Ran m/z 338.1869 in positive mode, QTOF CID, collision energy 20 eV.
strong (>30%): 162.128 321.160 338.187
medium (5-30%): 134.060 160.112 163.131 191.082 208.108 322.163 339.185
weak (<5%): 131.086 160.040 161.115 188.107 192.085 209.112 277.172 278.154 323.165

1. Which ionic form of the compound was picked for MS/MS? [M+H]+
2. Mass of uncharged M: 337.1790
3. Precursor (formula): C20H24N3O2+
4. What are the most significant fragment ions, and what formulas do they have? 321.160 C20H21N2O2+; 208.108 C10H14N3O2+; 191.082 C10H11N2O2+; 162.128 C11H16N+; 160.112 C11H14N+; 134.060 C8H8NO+; 131.086 C10H11+
5. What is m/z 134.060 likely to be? C8H8NO+
6. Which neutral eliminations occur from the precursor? H3N (ammonia) to 321.160
7. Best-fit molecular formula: C20H23N3O2
8. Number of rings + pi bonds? 11
9. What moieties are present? amide; urea; benzene ring
10. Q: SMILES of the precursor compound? CN(CC1(c2ccccc2)CC1)C(=O)NCc1cccc(C(N)=O)c1
